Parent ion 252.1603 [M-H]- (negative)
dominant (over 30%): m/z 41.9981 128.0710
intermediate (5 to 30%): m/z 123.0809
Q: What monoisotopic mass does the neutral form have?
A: 253.1678
Q: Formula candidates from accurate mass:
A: C12H25F2NS (0.0 ppm), C14H23NO3 (-0.9 ppm), C9H24ClN5O (+2.5 ppm), C8H24N5O2P (+3.2 ppm), C7H23N7OS (-3.6 ppm)
Q: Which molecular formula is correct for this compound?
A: C14H23NO3
Q: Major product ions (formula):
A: 128.0710 C6H10NO2-, 123.0809 C8H11O-, 41.9981 CNO-
Q: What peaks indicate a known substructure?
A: 41.9981 = cyanate
Q: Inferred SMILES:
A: CC1(C)C(C(=O)N2CCC(C(=O)O)CC2)C1(C)C
Q: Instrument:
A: Orbitrap ID-X
Q: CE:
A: NCE 60
